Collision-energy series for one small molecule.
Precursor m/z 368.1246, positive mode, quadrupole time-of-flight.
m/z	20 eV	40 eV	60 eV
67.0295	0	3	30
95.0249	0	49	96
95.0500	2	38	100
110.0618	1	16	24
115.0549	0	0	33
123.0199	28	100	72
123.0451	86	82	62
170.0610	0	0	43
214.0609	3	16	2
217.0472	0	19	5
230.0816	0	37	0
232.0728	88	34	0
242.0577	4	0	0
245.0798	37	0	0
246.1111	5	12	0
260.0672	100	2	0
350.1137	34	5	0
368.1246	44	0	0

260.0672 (C12H10N3O4+) is most intense at low collision energy but is overtaken by 95.0500 (C6H7O+) at high collision energy.
- Fragmented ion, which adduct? [M+H]+
- What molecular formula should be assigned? C19H17N3O5
- Molecular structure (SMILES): COc1ccc(Oc2cc(NC(=O)c3ccc(=O)[nH]n3)ccc2OC)cc1
